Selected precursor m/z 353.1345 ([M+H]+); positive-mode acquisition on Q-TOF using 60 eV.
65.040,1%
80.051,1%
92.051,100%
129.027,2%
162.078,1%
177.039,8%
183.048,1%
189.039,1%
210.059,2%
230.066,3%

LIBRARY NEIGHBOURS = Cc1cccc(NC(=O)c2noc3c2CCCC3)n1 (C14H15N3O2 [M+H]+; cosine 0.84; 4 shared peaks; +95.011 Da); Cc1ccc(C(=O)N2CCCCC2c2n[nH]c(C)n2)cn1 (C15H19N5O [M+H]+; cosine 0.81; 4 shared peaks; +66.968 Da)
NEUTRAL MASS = 352.1259
FORMULA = C15H15F3N6O
SMILES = Cc1cc(N(CCO)Cc2cccnc2)n2nc(C(F)(F)F)nc2n1
